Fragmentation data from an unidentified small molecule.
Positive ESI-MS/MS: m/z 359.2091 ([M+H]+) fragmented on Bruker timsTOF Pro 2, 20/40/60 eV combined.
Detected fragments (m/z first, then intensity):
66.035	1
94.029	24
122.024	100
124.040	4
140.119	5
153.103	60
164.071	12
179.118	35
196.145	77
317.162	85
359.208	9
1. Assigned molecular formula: C19H26N4O3
2. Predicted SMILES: CCc1nnc(C2CCCN(C(=O)c3cccnc3OC(C)C)C2C)o1
